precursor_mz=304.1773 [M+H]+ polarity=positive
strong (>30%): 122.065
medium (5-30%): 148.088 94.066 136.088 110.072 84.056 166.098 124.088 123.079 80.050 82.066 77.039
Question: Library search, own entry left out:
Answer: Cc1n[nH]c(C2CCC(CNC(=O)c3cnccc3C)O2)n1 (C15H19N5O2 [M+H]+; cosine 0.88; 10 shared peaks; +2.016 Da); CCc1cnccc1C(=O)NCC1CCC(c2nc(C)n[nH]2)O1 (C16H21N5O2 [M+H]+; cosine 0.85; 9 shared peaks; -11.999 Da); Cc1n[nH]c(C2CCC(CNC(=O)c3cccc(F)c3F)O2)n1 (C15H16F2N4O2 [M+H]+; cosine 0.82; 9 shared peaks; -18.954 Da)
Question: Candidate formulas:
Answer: C7H23ClFN9O (+0.7 ppm), C15H21N5O2 (+1.6 ppm), C15H29NOS2 (+3.2 ppm), C10H21F4N5O (+5.9 ppm), C12H25N5O2S (-9.5 ppm); 14 CHNOPSFCl formulas within 10 ppm
Question: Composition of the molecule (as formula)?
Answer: C15H21N5O2
Question: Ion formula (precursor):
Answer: C15H22N5O2+
Question: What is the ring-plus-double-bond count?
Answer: 8
Question: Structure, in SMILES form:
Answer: Cc1cc(C)c(C(=O)NCC2CCC(c3n[nH]c(C)n3)O2)[nH]1
Question: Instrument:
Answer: Bruker timsTOF Pro 2
Question: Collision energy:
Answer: 60 eV
Question: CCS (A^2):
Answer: 174.3
